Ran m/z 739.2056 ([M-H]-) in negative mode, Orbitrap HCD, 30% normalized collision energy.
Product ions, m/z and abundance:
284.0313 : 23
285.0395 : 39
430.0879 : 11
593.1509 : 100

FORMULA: C33H40O19
FRAGMENTS: 593.1509 C27H29O15-, 430.0879 C21H18O10-, 285.0395 C15H9O6-, 284.0313 C15H8O6-
CLASS: Phenylpropanoids and polyketides > Flavonoids
SMILES: CC1OC(OCC2OC(Oc3c(-c4ccc(O)cc4)oc4cc(OC5OC(C)C(O)C(O)C5O)cc(O)c4c3=O)C(O)C(O)C2O)C(O)C(O)C1O
NAME: Robinin
MAIN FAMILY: Fabaceae
